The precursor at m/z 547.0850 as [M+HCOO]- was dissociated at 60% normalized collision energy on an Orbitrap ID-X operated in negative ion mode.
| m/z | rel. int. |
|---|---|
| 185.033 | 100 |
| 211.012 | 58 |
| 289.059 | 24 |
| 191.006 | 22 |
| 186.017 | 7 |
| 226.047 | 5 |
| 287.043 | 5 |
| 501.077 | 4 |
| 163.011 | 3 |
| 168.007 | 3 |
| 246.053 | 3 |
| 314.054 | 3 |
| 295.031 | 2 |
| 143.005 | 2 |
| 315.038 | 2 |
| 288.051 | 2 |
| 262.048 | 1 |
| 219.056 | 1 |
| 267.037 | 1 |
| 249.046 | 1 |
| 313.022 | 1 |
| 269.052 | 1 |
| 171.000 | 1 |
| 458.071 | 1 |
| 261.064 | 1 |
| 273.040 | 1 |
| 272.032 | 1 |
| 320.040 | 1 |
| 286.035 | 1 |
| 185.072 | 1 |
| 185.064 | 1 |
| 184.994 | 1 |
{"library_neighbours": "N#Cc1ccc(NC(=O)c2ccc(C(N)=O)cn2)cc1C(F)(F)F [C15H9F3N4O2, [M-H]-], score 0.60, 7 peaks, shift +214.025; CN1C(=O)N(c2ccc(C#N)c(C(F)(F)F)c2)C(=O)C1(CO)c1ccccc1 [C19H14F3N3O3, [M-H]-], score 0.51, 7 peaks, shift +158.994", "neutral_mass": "502.0864", "candidate_formulas": "C24H12F6N4O2 (+0.7 ppm), C31H18O5S (-1.4 ppm), C19H13ClF6N8 (+2.4 ppm), C12H21ClF5N8O2PS (+2.7 ppm), C18H23ClF3N2O7P (-3.1 ppm); 278 CHNOPSFCl formulas within 5 ppm", "formula": "C24H12F6N4O2", "fragments": "501.077 C24H11F6N4O2-, 211.012 C9H2F3N2O-, 191.006 C9HF2N2O-, 186.017 C8H3F3NO-, 185.033 C8H4F3N2-", "smiles": "N#Cc1ccc(NC(=O)c2cccc(C(=O)Nc3ccc(C#N)c(C(F)(F)F)c3)c2)cc1C(F)(F)F", "name": "DJ-V-159"}
